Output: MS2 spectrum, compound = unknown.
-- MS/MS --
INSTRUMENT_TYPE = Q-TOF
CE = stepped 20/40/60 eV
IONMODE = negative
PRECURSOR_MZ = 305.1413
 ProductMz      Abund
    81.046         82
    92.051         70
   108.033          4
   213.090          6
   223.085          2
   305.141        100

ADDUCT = [M-H]-
FORMULA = C18H18N4O
GROUPS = amide; aniline nitrogen; benzene ring; pyrazole
SMILES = c1(CNc2ccccc2)ccc(NC(=O)c2cn[nH]c2C)cc1
NAME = 5-methyl-N-{4-[(phenylamino)methyl]phenyl}-1H-pyrazole-4-carboxamide
